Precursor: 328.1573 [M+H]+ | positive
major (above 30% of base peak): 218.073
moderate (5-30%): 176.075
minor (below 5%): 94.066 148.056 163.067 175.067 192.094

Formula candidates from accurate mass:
C17H18FN5O (+1.5 ppm), C10H26N5O3PS (+1.9 ppm), C9H22FN7O3S (+3.5 ppm); 36 CHNOPSFCl formulas within 10 ppm
What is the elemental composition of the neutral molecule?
C17H18FN5O
The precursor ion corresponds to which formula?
C17H19FN5O+
Enter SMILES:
Cn1ccc(CNC(=O)NCc2ccc(-n3ccnc3)c(F)c2)c1
Which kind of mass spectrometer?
Bruker timsTOF Pro 2
Energy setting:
40 eV
CCS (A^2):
191.1
